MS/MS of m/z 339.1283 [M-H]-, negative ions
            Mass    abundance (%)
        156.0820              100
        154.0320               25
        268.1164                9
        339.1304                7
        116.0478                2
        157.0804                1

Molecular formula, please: C18H20N4OS
Structure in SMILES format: CC(C(=O)NC(C)(C)c1cn(-c2ccccc2)nn1)c1cccs1
Which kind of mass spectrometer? Bruker timsTOF Pro 2
CE: 20 eV
CCS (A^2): 184.0
